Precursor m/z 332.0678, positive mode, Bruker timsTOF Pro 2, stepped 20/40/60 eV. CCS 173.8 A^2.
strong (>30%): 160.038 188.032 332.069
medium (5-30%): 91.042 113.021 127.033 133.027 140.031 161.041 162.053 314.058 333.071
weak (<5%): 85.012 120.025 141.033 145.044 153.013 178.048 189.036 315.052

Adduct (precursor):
[M+H]+
Based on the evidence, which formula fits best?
C13H12F3N3O2S
Structure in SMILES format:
Cc1ncc(C(F)(F)F)cc1C(=O)Nc1nc(CCO)cs1
